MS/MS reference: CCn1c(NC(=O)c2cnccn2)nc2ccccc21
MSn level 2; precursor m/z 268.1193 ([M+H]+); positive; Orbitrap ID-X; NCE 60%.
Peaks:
x=52.0182 y=4
x=79.0291 y=4 (C4H3N2+)
x=81.0447 y=29 (C4H5N2+)
x=97.0397 y=21
x=132.0557 y=11 (C7H6N3+)
x=160.0506 y=100 (C8H6N3O+)
x=170.0715 y=6 (C10H8N3+)
x=188.0820 y=42 (C10H10N3O+)
